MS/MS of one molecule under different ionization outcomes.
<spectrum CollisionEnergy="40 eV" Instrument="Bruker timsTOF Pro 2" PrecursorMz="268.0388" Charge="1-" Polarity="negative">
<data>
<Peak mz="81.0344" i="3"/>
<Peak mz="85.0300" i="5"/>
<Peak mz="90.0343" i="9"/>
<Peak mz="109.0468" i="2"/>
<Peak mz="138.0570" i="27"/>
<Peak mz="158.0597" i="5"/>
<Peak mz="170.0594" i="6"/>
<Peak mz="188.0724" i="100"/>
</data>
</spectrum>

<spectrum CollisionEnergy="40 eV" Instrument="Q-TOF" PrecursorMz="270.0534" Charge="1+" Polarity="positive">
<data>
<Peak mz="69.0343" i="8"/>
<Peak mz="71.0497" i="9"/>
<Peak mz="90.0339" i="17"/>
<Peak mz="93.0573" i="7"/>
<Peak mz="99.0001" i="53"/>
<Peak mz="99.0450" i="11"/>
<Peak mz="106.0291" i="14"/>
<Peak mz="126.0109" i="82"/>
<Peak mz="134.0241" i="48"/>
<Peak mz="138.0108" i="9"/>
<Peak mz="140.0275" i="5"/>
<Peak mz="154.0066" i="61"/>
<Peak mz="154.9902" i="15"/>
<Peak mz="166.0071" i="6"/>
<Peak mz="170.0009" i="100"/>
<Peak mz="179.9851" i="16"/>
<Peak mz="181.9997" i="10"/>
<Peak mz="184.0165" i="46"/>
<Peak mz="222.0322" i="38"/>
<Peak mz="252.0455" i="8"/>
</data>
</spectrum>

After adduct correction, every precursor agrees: 269.0461 from 268.0388 as [M-H]-; 269.0461 from 270.0534 as [M+H]+.
formula: C12H12ClNO4
fragments: from the [M-H]- precursor, 188.0724 C11H10NO2-; 170.0594 C11H8NO-; 158.0597 C10H8NO-; 138.0570 C7H8NO2-; 90.0343 C6H4N-
name: 2-chloro-5-(oxolane-3-amido)benzoic acid
smiles: O=C(O)c1cc(NC(=O)C2CCOC2)ccc1Cl
